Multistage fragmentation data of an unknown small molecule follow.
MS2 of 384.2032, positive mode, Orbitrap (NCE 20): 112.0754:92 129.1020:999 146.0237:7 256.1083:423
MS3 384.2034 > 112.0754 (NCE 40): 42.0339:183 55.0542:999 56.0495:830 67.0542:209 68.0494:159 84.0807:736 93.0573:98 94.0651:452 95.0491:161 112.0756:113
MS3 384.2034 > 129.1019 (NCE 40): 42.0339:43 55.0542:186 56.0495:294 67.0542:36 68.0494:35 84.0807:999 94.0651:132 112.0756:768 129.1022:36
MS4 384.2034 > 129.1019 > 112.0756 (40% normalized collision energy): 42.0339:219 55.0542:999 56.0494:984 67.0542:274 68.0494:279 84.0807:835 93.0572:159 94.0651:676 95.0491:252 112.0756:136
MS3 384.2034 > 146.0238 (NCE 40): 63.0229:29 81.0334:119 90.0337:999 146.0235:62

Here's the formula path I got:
C20H26N5O3+ -(C14H16N4O2)-> C6H10NO+
C20H26N5O3+ -(C14H13N3O2)-> C6H13N2O+ -(H3N)-> C6H10NO+
C20H26N5O3+ -(C12H22N4O)-> C8H4NO2+
1. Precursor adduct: [M+H]+
2. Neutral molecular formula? C20H25N5O3
3. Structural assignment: C(C)n1nc(C)cc1C(=O)Nc1ccccc1C(=O)N1CCC(C(N)=O)CC1
